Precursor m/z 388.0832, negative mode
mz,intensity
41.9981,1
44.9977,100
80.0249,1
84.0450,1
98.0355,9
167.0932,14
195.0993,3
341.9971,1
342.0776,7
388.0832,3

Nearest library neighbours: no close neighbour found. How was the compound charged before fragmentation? [M+HCOO]-. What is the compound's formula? C15H19Cl2N3O2. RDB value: 7. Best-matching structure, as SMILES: N(C(=O)NCc1cccc(Cl)c1Cl)C(C)CN1CCCC1=O. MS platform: Orbitrap ID-X. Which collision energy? stepped or merged NCE 15/20/60.
